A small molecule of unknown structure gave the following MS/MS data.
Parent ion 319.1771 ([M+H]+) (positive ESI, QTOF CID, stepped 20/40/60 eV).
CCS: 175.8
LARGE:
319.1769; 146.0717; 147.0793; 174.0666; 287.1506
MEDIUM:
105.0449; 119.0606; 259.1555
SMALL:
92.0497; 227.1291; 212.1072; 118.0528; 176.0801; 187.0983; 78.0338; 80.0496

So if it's [M+H]+, the molecule itself is 319.1771 - 1.0073 = 318.1698 Da.
Note: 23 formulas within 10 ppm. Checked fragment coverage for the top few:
C16H22N4O3 +2.0 ppm, 100%
C14H27N2O4P -3.2 ppm, 67%
C14H19FN8 -5.8 ppm, 86%
m/z 287.1506 fits C16H22N4O3 (as C15H19N4O2+) and rules out C14H19FN8.
The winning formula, C16H22N4O3, shows a +2.0 ppm deviation and RDBE 8.
How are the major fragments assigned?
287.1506 C15H19N4O2+, loss of methanol (CH4O)
259.1555 C14H19N4O+, loss of C2H4O2
227.1291 C13H15N4+, loss of C3H8O3
174.0666 C9H8N3O+, loss of C7H15NO2
146.0717 C8H8N3+, loss of C8H15NO3
92.0497 C6H6N+, loss of C10H17N3O3
Likely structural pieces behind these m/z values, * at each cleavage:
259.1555 *CC1CC(*)CN1C(=O)c1cc(C)nc2c1cnn2C
174.0666 *C(=O)c1cc(C)nc2c1cnn2C
146.0717 *c1cc(C)nc2c1cnn2C
Solution: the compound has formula C16H22N4O3 and SMILES COCC1CC(OC)CN1C(=O)c1cc(C)nc2c1cnn2C.
Be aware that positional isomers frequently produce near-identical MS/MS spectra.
